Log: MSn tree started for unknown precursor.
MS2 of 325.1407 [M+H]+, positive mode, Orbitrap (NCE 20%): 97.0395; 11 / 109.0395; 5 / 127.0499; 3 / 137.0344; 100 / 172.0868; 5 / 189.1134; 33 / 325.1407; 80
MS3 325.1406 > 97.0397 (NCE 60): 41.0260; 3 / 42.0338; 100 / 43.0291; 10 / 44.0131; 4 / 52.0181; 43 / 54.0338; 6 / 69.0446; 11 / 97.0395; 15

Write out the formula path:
C16H17N6O2+ -(C12H12N4O)-> C4H5N2O+
formula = C16H16N6O2
smiles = Cn1nccc1-c1cncc(CNC(=O)Cn2ncccc2=O)c1
